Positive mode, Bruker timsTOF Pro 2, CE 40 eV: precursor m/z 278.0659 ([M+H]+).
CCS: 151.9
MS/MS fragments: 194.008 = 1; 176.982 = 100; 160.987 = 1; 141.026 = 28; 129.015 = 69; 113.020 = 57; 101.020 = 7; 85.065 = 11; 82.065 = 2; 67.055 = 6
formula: C11H13F2NO3S
smiles: O=S(=O)(NCC1CCCO1)c1c(F)cccc1F
